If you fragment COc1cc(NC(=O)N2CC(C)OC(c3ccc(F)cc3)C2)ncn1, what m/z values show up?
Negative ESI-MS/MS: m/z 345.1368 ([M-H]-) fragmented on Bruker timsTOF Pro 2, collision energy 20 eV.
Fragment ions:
mz|int|Annotation
109.029|230|C6H5O2-
124.051|890|C5H6N3O-
150.069|134|
150.072|402|C9H9FN-
174.092|129|C11H12NO-
194.093|46|C9H12N3O2-
194.100|318|C11H13FNO-
345.139|999|C17H18FN4O3-
Ion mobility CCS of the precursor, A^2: 198.9
